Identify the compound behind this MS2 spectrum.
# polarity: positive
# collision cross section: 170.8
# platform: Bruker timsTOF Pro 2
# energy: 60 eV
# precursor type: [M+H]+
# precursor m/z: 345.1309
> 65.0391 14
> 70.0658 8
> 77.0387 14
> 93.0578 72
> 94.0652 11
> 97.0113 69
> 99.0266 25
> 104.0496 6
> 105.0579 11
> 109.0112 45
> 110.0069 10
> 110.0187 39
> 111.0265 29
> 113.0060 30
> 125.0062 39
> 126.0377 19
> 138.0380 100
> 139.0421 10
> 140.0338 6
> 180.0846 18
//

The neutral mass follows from [M+H]+ as 345.1309 - 1.0073 = 344.1236 Da.
Mass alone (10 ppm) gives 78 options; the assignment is C15H24N2O3S2, error +2.3 ppm, RDBE 5.
Peak-by-peak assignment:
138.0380 C7H8NS+, loss of C8H17NO3S
111.0265 C6H7S+, loss of C9H18N2O3S
110.0187 C6H6S+, loss of C9H19N2O3S
109.0112 C6H5S+, loss of C9H20N2O3S
99.0266 C5H7S+, loss of C10H18N2O3S
97.0113 C5H5S+, loss of C10H20N2O3S
93.0578 C6H7N+, loss of C9H18NO3S2
Each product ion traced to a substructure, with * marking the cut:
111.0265 *CCc1ccc(*)s1
110.0187 *CCc1ccc(*)s1
109.0112 *CCc1ccc(*)s1
99.0266 *Cc1ccc(*)s1
With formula C15H24N2O3S2, the structure that explains the spectrum is CC1CN(S(=O)(=O)c2ccc(CCNC(=O)C(C)(C)C)s2)C1.
